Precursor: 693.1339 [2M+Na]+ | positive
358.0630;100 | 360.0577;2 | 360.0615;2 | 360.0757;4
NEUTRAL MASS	335.0740
FORMULA	C15H14FN3O3S
FRAGMENTS	358.0630 C15H14FN3NaO3S+
INSTRUMENT	Bruker timsTOF Pro 2
COLLISION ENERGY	20 eV
